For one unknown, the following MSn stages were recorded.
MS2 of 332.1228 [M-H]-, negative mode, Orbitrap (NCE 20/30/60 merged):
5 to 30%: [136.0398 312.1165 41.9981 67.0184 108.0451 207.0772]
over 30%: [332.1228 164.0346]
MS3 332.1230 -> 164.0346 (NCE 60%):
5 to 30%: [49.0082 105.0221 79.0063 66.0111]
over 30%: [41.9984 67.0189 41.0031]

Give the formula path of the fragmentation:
C14H17F3N3O3- -(C6H11F3N2)-> C8H6NO3-
{"formula": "C14H18F3N3O3", "smiles": "FC(F)(F)CN1CCN(C(=O)C(C)NC(=O)c2ccoc2)CC1"}
